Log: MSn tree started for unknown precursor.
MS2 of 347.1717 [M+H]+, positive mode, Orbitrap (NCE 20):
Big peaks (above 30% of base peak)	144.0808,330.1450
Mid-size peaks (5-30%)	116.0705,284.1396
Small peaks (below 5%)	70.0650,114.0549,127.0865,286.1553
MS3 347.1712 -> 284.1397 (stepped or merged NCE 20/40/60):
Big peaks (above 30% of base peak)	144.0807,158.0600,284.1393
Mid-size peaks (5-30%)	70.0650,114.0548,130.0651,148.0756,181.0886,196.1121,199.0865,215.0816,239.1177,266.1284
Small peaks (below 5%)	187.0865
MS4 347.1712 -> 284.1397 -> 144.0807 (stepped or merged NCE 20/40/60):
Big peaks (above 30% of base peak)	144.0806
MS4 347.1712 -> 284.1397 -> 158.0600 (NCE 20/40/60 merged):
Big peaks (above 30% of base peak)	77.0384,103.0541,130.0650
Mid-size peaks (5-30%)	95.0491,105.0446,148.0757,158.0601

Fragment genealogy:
C17H23N4O4+ -(CH5NO2)-> C16H18N3O2+ -(C6H8N2O2)-> C10H10N+
C17H23N4O4+ -(CH5NO2)-> C16H18N3O2+ -(C6H10N2O)-> C10H8NO+
formula	C17H22N4O4
smiles	Cc1cccc2c1ccn2CC(=O)NC(CCCNC(N)=O)C(=O)O
